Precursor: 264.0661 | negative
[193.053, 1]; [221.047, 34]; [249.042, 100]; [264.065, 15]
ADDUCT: [M-H]-
CANDIDATE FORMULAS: C14H13F2NS (-1.1 ppm), C16H11NO3 (-1.9 ppm), C7H13FN5O3P (-2.4 ppm), C11H20ClNS2 (+3.0 ppm), C9H8FN7O2 (+3.9 ppm); 13 CHNOPSFCl formulas within 5 ppm
FORMULA: C16H11NO3
CLASS: Alkaloids and derivatives > Aristolactams
NP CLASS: Alkaloids / Tyrosine alkaloids / Aporphine alkaloids
SMILES: COc1cc2c3c(cc4ccccc4c3c1O)NC2=O
NAME: Piperolactam A
REPORTED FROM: Piper longum, Houttuynia cordata, Piper sanctum, among others
INSTRUMENT: Orbitrap ID-X, MSn scans merged into one pseudo-MS2
COLLISION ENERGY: stepped or merged NCE 20/30/40/60
